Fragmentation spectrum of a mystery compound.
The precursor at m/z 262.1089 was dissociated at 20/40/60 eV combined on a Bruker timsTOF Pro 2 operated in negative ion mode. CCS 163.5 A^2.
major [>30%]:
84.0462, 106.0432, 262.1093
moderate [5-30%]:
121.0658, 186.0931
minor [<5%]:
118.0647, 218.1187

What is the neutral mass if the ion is [M-H]-? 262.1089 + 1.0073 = 263.1162 Da.
Entry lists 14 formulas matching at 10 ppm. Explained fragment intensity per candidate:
C14H17NO4 +1.6 ppm, 100%
C11H18FNO5 -2.8 ppm, 100%
C8H18N5O3P +5.5 ppm, 100%
Tie-break: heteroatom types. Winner C14H17NO4 (+1.6 ppm, RDBE 7); runner-up C11H18FNO5 needs more element kinds.
Can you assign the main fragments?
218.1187 C13H16NO2-, loss of carbon dioxide (CO2)
186.0931 C12H12NO-, loss of C2H4O3
121.0658 C8H9O-, loss of C6H7NO3
106.0432 C7H6O-, loss of C7H10NO3
84.0462 C4H6NO-, loss of C10H10O3
Assign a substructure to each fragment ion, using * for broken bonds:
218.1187 *C1(C(=O)NCCc2ccccc2OC)CC1
186.0931 *c1ccccc1CCNC(=O)C1(*)CC1
121.0658 *Cc1ccccc1OC
106.0432 *c1ccccc1OC
Conclusion: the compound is COc1ccccc1CCNC(=O)C1(C(=O)O)CC1, formula C14H17NO4.
